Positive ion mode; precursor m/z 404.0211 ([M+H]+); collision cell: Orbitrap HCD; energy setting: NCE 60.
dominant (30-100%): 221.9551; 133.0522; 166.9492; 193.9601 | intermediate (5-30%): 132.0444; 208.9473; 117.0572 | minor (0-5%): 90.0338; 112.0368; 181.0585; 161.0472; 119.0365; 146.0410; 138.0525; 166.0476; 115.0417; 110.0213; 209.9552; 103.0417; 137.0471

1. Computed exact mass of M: 403.0143
2. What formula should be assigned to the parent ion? C15H14BrF3N3O2+
3. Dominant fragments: 221.9551 C9H5BrNO+; 193.9601 C8H5BrN+; 117.0572 C8H7N+
4. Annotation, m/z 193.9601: C8H5BrN+
5. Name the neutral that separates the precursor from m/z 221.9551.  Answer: C6H9F3N2O
6. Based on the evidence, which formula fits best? C15H13BrF3N3O2
7. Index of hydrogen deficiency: 9
8. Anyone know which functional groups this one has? amide; lactam; benzene ring; indole; trifluoromethyl; aryl bromide
9. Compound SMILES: Brc1c(C(=O)NC2CCN(CC(F)(F)F)C2=O)[nH]c2ccccc12
